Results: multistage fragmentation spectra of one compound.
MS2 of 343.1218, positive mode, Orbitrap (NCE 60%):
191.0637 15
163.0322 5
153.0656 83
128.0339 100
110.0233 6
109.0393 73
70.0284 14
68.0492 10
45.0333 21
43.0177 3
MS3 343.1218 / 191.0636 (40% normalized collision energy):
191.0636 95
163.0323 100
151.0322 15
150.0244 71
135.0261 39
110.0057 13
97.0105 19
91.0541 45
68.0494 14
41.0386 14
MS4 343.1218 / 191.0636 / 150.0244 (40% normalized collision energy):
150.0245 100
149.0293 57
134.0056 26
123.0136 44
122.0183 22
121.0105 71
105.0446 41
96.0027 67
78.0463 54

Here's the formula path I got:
C17H19N4O2S+, minus C7H8N2O2 gives C10H11N2S+, minus C3H5 gives C7H6N2S+
Question: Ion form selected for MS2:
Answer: [M+H]+
Question: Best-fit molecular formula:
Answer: C17H18N4O2S
Question: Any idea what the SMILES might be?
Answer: Cc1cc(C(=O)NCCn2nc(-c3cccs3)cc2C2CC2)no1
